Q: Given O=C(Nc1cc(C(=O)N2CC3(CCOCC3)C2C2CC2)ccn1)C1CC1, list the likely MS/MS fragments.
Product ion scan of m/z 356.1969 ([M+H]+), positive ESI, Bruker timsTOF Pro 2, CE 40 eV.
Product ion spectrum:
[69.0334,6]|[121.0398,5]|[150.0666,61]|[161.0713,9]|[189.0664,100]|
[200.0825,14]|[218.0928,23]|[288.1706,8]
Collision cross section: 195.4
